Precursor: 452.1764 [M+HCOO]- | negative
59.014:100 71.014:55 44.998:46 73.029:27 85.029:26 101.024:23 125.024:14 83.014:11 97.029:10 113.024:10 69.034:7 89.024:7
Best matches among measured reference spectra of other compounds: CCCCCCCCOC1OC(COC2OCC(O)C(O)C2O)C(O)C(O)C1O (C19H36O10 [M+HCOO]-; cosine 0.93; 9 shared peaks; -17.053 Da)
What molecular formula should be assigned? C17H29NO10
Annotate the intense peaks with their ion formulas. 71.014 C3H3O2-, 59.014 C2H3O2-, 44.998 CHO2-
Characteristic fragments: 113.024 = hexuronic-acid or hexose ring fragment; 59.014 = acetate or sugar cross-ring ion
Assigned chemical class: Organooxygen compounds / Carbohydrates and carbohydrate conjugates
Deduced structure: CC(C)C(C#N)OC1OC(COC2OC(C)C(O)C(O)C2O)C(O)C(O)C1O
Instrument: Orbitrap ID-X
Energy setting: NCE 60
